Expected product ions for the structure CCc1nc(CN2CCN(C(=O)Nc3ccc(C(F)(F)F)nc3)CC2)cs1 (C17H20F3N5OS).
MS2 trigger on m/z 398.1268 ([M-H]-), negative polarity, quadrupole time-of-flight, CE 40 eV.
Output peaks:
155.0646 / 7, 161.0334 / 12, 167.0065 / 6
187.0127 / 100, 210.1072 / 11, 271.0816 / 8
273.0967 / 4, 398.1286 / 56
CCS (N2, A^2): 203.2
